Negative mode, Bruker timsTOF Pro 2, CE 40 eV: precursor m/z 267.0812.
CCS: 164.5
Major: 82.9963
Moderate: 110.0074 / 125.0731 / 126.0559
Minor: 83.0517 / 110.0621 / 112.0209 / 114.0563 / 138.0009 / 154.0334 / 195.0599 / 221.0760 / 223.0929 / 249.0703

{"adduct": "[M-H]-", "precursor_ion": "C12H15N2O3S-", "fragments": "126.0559 C6H8NO2-, 110.0074 C5H4NS-, 82.9963 C4H3S-", "formula": "C12H16N2O3S", "rdbe": "6", "smiles": "O=C(CN1CCCC1C(=O)O)NCc1cccs1"}
